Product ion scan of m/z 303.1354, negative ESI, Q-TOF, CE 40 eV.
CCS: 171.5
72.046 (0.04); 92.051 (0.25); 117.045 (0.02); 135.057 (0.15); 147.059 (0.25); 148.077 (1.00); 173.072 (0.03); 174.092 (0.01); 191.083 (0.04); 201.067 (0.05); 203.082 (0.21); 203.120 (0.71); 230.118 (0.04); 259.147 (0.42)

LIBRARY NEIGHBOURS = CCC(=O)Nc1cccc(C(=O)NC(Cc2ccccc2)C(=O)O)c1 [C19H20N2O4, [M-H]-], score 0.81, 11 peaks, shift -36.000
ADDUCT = [M-H]-
CANDIDATE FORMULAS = C16H20N2O4 (+1.2 ppm), C13H21FN2O5 (-2.5 ppm), C9H17FN8O3 (+6.3 ppm), C10H22F2N2O6 (-6.3 ppm), C14H17FN6O (-6.9 ppm); 29 CHNOPSFCl formulas within 10 ppm
FORMULA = C16H20N2O4
RDBE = 8
SMILES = C1(C(=O)O)CN(C(=O)c2cccc(NC(=O)CC)c2)CC1C
NAME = rac-(3R,4R)-4-methyl-1-(3-propanamidobenzoyl)pyrrolidine-3-carboxylic acid
